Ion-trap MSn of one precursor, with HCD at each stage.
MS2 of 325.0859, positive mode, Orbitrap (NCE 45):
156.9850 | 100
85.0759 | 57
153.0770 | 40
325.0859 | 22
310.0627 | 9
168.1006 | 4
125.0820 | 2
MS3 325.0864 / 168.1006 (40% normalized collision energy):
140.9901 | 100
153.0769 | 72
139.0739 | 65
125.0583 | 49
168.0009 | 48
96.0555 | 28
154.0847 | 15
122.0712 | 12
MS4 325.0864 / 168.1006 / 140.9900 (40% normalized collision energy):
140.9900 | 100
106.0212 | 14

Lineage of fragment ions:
C14H15ClFN4O2+, minus C7H3ClFO gives C7H12N4O+
{"adduct": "[M+H]+", "formula": "C14H14ClFN4O2", "smiles": "COc1ncc(NC(=O)c2ccc(F)cc2Cl)c(N(C)C)n1"}
